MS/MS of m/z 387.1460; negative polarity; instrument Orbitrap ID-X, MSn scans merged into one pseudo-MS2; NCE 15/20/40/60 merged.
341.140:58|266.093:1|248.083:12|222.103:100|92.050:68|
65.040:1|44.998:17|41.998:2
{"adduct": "[M+HCOO]-", "formula": "C21H18N4O", "smiles": "c12cc(C)ccn1cc(-c1cccc(NC(=O)Nc3ccccc3)c1)n2"}
